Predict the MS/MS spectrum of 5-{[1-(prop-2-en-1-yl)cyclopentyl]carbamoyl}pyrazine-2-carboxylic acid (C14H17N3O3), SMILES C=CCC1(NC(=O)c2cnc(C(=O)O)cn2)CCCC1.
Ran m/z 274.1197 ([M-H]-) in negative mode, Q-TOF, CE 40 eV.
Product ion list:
79.0303|999 (C4H3N2-)
95.0256|73 (C4H3N2O-)
120.0195|33 (C5H2N3O-)
122.0363|248 (C5H4N3O-)
230.1294|174 (C13H16N3O-)
